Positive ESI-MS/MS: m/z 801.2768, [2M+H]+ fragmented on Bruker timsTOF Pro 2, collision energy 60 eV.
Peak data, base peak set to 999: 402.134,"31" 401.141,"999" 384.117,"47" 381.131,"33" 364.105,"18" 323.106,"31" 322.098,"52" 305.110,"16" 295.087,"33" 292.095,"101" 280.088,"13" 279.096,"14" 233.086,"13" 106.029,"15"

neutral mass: 400.1336
formula: C23H17FN4O2
smiles: O=C1c2[nH]nc(-c3ccccc3O)c2C(c2ccccc2F)N1Cc1ccncc1
